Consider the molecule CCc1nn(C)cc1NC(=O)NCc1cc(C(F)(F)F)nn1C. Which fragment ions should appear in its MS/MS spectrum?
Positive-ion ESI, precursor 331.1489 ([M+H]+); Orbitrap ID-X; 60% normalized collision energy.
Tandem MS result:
56.050:12 69.045:21 81.045:12[C4H5N2+] 82.065:7 83.060:8[C4H7N2+] 95.060:10[C5H7N2+] 109.076:12[C6H9N2+] 124.051:50[C5H6N3O+] 131.085:11 137.058:7 152.082:100[C7H10N3O+] 163.048:33[C6H6F3N2+]
